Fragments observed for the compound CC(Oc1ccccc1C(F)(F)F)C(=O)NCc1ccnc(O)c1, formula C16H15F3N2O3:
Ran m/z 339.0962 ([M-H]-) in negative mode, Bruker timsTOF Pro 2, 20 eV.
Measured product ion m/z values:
mass | rel_int % | ion
161.022 | 100 | C7H4F3O-
339.096 | 52 | C16H14F3N2O3-
177.067 | 9 | C9H9N2O2-
267.072 | 4 | 
121.041 | 3 | C6H5N2O-
